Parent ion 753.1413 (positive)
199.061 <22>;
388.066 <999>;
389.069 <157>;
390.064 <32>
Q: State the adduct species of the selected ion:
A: [2M+Na]+
Q: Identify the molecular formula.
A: C17H19NO4S2
Q: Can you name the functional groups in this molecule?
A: amide; sulfone; methoxy; benzene ring; thiophene
Q: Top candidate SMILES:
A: COc1cccc(C(=O)N(Cc2cccs2)C2CCS(=O)(=O)C2)c1
Q: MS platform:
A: Bruker timsTOF Pro 2
Q: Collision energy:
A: 60 eV
Q: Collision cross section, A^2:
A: 262.2
